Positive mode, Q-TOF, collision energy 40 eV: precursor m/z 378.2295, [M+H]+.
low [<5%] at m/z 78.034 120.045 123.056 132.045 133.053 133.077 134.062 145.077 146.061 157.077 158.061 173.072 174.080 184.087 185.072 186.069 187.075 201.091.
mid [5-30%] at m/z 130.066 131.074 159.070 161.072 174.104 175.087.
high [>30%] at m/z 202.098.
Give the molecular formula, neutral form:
C22H27N5O
Enter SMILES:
Cc1cccc(N2CCN(Cc3c(C)nn(C)c3Oc3cccnc3)CC2)c1
